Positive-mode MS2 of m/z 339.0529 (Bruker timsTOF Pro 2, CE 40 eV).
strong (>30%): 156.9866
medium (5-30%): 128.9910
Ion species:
[M+H]+
What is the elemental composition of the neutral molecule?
C13H11ClF4N2O2
Substructures:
amide; benzene ring; pyrrolidine; trifluoromethyl; aryl fluoride; aryl chloride
SMILES:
NC(=O)C1CN(C(=O)c2cc(F)cc(Cl)c2)CC1C(F)(F)F
